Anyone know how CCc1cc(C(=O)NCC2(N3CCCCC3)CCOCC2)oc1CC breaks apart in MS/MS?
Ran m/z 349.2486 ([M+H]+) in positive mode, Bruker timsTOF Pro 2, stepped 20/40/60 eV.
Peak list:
moz <- c(349.249, 264.160, 234.149, 168.102, 151.076, 97.065, 96.083, 95.086, 86.097)
intensity <- c(61, 30, 4, 6, 100, 17, 2, 6, 22)
assignment <- c("C20H33N2O3+", "C15H22NO3+", "C14H20NO2+", "C9H14NO2+", "C9H11O2+", "C6H9O+", NA, "C7H11+", "C5H12N+")
